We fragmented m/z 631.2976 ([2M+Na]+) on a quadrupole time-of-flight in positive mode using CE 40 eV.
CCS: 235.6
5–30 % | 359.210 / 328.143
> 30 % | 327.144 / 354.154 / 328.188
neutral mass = 304.1535
formula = C15H20N4O3
rdbe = 8
